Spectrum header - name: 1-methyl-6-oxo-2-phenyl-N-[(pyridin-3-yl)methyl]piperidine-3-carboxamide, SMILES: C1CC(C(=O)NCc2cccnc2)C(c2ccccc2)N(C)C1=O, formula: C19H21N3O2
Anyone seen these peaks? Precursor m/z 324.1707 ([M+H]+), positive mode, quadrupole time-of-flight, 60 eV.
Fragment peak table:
INTENSE [over 30%]: 91.0552 [C7H7+]; 92.0502 [C6H6N+]; 115.0549 [C9H7+]; 117.0706 [C9H9+]; 129.0704 [C10H9+]; 143.0501 [C10H7O+]
MODERATE [5 to 30%]: 93.0578 [C6H7N+]; 120.0816 [C8H10N+]; 127.0549 [C10H7+]; 128.0628 [C10H8+]; 131.0865 [C10H11+]; 135.0562 [C7H7N2O+]; 157.0660 [C11H9O+]
FAINT [up to 5%]: 80.0502 [C5H6N+]; 89.0399 [C7H5+]; 103.0554 [C8H7+]; 109.0767 [C6H9N2+]; 146.0973 [C10H12N+]; 188.1074 [C12H14NO+]
